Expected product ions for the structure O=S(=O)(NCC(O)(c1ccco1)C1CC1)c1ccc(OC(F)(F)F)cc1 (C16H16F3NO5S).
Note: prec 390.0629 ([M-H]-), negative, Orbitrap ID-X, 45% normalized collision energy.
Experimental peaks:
strong (>30%): 322.036 239.994 224.983 84.990 [CF3O-]
weak (<5%): 177.016 176.032 64.970 [HO2S-]
